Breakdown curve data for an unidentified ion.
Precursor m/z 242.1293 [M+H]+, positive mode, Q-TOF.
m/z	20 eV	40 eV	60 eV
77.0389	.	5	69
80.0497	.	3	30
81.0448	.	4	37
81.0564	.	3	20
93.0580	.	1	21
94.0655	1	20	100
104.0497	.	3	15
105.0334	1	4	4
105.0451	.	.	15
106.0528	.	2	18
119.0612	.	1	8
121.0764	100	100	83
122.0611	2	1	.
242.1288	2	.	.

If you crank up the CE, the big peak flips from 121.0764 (C7H9N2+) to 94.0655 (C6H8N+).
What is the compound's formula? C14H15N3O
Tentative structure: N(C(=O)c1ccccc1)C1CCCc2cn[nH]c21
